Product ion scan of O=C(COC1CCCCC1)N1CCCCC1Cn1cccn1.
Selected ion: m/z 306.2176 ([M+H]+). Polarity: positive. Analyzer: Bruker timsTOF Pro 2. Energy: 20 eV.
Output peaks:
238.1812 999 C14H24NO2+
156.1029 248 C8H14NO2+
306.2192 112 C17H28N3O2+
224.1404 89 C11H18N3O2+
CCS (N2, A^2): 175.0
